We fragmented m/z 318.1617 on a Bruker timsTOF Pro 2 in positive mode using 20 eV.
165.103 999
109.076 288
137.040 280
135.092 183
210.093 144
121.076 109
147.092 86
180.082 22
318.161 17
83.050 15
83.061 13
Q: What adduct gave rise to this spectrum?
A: [M+H]+
Q: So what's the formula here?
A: C17H20FN3O2
Q: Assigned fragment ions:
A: 165.103 C9H13N2O+; 137.040 C8H6FO+; 109.076 C6H9N2+
Q: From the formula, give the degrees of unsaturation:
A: 9
Q: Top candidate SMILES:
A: c1(C2CC(NC(=O)c3ccc(C)c(F)c3)CCO2)cnn(C)c1
Q: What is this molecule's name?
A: 3-fluoro-4-methyl-N-[2-(1-methyl-1H-pyrazol-4-yl)oxan-4-yl]benzamide
